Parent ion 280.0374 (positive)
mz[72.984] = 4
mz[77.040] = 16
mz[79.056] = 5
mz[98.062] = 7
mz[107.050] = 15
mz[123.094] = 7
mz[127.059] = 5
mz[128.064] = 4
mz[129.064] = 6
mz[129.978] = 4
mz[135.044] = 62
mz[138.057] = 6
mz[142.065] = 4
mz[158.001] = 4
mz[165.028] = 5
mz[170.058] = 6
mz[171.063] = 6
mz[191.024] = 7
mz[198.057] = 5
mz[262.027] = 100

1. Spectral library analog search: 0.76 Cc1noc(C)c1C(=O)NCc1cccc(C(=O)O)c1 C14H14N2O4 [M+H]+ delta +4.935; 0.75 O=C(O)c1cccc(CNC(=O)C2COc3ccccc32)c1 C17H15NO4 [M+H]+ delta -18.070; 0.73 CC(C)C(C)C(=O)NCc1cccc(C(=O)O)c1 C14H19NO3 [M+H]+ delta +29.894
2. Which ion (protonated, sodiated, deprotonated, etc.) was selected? [M+H]+
3. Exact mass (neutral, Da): 279.0298
4. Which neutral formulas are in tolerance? C13H10ClNO4 (+1.0 ppm), C7H2F5N7 (+3.4 ppm), C5H15Cl2N5O2S (-8.0 ppm); 44 CHNOPSFCl formulas within 10 ppm
5. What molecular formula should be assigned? C13H10ClNO4
6. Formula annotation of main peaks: 262.027 C13H9ClNO3+; 135.044 C8H7O2+; 107.050 C7H7O+; 98.062 C5H8NO+; 77.040 C6H5+
7. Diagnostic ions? 77.040 = phenyl
8. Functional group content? carboxylic acid, amide, benzene ring, furan, aryl chloride
9. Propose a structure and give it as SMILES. N(Cc1cccc(C(=O)O)c1)C(=O)c1ccc(Cl)o1
10. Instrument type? Bruker timsTOF Pro 2
11. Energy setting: 20/40/60 eV combined
12. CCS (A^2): 227.4
